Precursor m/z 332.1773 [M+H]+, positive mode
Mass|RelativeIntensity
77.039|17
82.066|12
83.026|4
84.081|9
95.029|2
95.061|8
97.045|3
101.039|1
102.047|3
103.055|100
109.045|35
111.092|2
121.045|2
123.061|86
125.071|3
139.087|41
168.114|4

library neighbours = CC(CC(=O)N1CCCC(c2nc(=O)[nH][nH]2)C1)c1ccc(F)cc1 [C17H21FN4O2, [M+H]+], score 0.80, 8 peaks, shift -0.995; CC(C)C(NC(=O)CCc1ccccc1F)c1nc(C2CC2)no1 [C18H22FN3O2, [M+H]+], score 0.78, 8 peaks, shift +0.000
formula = C18H22FN3O2
diagnostic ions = 109.045 = fluorobenzyl, 84.081 = tetrahydropyridinium (piperidine type), 77.039 = phenyl
smiles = c1(C)noc(C2CCCN(C(=O)CC(C)c3cccc(F)c3)C2)n1
instrument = Bruker timsTOF Pro 2
collision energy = 60 eV
ccs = 169.7
